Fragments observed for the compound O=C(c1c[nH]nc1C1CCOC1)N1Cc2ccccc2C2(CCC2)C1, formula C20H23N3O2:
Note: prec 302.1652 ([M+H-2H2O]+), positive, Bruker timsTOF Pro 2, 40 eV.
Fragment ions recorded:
strong (>30%): 94.065 [C6H8N+] 106.066 [C7H8N+]
medium (5-30%): 103.054 [C8H7+] 137.108
weak (<5%): 77.038 [C6H5+] 78.034 [C5H4N+]
Ion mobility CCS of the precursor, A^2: 168.2
